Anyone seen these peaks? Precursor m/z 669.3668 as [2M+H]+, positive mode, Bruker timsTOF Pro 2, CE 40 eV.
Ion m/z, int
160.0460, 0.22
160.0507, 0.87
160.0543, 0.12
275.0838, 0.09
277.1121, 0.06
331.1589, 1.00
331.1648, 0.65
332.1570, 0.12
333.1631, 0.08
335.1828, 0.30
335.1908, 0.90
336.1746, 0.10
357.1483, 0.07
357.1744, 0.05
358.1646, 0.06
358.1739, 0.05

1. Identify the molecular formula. C20H22N4O
2. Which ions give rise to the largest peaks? 160.0507 C8H6N3O+
3. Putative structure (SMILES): C1C(c2ccccc2C)CC(C)N1C(=O)c1c(C)nn2cccnc12
4. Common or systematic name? 2-methyl-4-(2-methylphenyl)-1-{2-methylpyrazolo[1,5-a]pyrimidine-3-carbonyl}pyrrolidine
